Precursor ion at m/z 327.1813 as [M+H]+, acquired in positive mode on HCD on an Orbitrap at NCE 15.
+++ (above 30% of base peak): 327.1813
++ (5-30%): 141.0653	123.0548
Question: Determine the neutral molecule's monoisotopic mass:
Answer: 326.1743
Question: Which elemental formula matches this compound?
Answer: C18H22N4O2
Question: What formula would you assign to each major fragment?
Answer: 123.0548 C6H7N2O+
Question: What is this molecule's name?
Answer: 1-ETHYL-N-(2-OXO-1-PROPYL-1,2,3,4-TETRAHYDROQUINOLIN-6-YL)-1H-PYRAZOLE-3-CARBOXAMIDE
Question: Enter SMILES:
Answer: CCCN1C(=O)CCc2cc(NC(=O)c3ccn(CC)n3)ccc21
